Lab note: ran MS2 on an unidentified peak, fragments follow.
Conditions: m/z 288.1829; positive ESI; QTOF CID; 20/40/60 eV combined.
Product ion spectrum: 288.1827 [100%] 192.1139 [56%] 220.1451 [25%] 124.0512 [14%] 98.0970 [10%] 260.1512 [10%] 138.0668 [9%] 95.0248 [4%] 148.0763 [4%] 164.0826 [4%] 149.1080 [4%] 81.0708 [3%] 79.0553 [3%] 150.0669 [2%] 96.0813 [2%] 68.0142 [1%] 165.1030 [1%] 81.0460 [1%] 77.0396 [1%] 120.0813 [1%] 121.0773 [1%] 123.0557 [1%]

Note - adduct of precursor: [M+H]+
Empirical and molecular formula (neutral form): C15H21N5O
Which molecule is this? 4-ethoxy-6-{4-[(1H-pyrazol-1-yl)methyl]piperidin-1-yl}pyrimidine
Annotation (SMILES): CCOc1cc(N2CCC(Cn3cccn3)CC2)ncn1
